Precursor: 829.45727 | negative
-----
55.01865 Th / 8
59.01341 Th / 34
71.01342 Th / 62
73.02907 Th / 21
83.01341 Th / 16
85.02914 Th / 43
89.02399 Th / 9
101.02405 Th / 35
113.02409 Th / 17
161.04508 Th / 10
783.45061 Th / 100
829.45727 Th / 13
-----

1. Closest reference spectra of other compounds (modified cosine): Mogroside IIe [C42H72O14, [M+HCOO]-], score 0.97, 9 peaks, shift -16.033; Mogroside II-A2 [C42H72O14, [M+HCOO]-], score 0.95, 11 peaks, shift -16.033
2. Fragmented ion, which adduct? [M+HCOO]-
3. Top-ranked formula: C41H68O14
4. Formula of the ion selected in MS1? C42H69O16-
5. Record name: Astragaloside III
6. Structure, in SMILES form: CC(C)(O)C1CCC(C)(C2C(O)CC3(C)C4CC(O)C5C(C)(C)C(OC6OCC(O)C(O)C6OC6OC(CO)C(O)C(O)C6O)CCC56CC46CCC23C)O1
7. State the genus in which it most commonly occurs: Astragalus
8. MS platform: Orbitrap ID-X, MSn scans merged into one pseudo-MS2
9. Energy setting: merged NCE 15/20/30/40/60
